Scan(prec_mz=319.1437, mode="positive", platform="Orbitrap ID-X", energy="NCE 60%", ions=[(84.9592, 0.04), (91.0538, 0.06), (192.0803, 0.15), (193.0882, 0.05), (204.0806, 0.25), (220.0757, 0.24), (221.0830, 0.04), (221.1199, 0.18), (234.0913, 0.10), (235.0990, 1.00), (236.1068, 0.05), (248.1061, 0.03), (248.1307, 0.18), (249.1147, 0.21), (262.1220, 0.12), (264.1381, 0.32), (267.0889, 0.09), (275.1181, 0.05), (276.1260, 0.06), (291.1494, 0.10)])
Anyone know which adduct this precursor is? [M+H]+. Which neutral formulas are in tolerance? C12H19F5N2O2 (-0.8 ppm), C20H18N2O2 (-1.3 ppm), C10H24F2N4OS2 (+1.5 ppm), C9H20F2N4O6 (+4.2 ppm), C14H24Cl2N4 (-4.3 ppm); 21 CHNOPSFCl formulas within 5 ppm. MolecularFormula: C20H18N2O2. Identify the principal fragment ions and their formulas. 235.0990 C16H13NO+, 220.0757 C15H10NO+, 204.0806 C15H10N+. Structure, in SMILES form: COc1cccc(-c2cc(C(=O)NC3CC3)c3ccccc3n2)c1. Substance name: N-cyclopropyl-2-(3-methoxyphenyl)quinoline-4-carboxamide.
